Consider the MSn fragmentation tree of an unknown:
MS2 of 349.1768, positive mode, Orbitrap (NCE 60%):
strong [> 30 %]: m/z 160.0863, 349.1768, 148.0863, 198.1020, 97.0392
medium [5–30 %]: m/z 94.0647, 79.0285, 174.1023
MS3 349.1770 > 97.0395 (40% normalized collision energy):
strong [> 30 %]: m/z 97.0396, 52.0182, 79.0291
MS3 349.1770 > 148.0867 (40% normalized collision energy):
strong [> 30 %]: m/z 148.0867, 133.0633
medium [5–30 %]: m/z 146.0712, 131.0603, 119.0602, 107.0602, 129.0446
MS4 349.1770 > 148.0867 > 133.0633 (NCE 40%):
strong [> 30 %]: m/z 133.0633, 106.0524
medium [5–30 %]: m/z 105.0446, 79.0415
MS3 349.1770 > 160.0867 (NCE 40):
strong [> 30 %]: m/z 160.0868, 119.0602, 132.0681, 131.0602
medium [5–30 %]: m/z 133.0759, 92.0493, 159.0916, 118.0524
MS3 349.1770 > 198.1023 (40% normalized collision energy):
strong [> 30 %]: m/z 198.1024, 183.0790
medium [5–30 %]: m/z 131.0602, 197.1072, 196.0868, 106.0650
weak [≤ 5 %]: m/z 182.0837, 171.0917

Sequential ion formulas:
C19H21N6O+ -(C11H11N3O)-> C8H10N3+ -(CH3)-> C7H7N3+
C19H21N6O+ -(C10H11N3O)-> C9H10N3+
C19H21N6O+ -(C7H9N3O)-> C12H12N3+
- which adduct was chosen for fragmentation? [M+H]+
- From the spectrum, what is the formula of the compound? C19H20N6O
- Report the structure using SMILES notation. Cn1c(N2CC3CN(C(=O)c4cnccn4)CC3C2)nc2ccccc21
- What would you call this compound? 1-methyl-2-[5-(pyrazine-2-carbonyl)-octahydropyrrolo[3,4-c]pyrrol-2-yl]-1H-1,3-benzodiazole
